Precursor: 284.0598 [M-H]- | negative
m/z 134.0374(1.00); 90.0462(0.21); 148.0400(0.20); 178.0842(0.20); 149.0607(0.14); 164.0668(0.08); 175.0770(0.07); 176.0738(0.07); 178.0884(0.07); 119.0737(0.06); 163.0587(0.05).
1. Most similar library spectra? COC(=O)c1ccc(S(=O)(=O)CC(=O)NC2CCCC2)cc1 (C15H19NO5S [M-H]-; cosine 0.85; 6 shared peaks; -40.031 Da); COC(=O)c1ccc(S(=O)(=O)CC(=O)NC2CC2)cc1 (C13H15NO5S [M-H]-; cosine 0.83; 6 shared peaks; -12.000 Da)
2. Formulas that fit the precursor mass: C12H15NO5S (-0.1 ppm), C8H11F4N5S (-0.2 ppm), C13H17ClNO2P (-5.1 ppm), C8H14F2N3O4P (-6.7 ppm), C9H14ClF2N3O3 (-7.4 ppm); 35 CHNOPSFCl formulas within 10 ppm
3. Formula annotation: C12H15NO5S
4. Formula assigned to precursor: C12H14NO5S-
5. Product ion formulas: 134.0374 C8H6O2-, 90.0462 C7H6-
6. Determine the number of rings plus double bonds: 6
7. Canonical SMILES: CCNC(=O)CS(=O)(=O)c1ccc(C(=O)OC)cc1
8. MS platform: Bruker timsTOF Pro 2
9. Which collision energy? 40 eV
10. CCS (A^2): 171.0
